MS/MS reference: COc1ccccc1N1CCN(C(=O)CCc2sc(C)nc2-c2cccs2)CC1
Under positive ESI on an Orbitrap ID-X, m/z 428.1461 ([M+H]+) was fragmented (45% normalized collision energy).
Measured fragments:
118.065:37[C8H8N+] 148.076:25[C9H10NO+] 150.091:276[C9H12NO+] 152.983:87 191.118:50[C11H15N2O+] 193.133:934[C11H17N2O+] 194.009:999[C9H8NS2+] 194.993:41 236.020:50[C11H10NOS2+] 385.104:33[C20H21N2O2S2+] 428.146:21[C22H26N3O2S2+]
